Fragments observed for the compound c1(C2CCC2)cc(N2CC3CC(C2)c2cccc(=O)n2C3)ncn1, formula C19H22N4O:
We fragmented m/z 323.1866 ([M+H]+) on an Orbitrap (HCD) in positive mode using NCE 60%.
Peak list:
BEGIN PEAKS
295.1553;100
148.0868;72
160.0756;53
176.1182;10
323.1866;8
136.0867;7
END PEAKS
